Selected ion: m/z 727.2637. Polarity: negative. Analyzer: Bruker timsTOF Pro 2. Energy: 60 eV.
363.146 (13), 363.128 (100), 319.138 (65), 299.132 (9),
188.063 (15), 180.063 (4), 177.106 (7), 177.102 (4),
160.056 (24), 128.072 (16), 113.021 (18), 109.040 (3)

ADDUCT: [2M-H]-
NEUTRAL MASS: 364.1347
FORMULA: C17H18F2N4O3
PRECURSOR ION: C34H35F4N8O6-
FRAGMENTS: 363.128 C17H17F2N4O3-; 319.138 C16H17F2N4O-; 299.132 C16H16FN4O-; 128.072 C6H10NO2-; 113.021 C6H3F2-
SMILES: Cc1c(C(=O)N2CCCC(C(=O)O)C2)nnn1Cc1ccc(F)cc1F
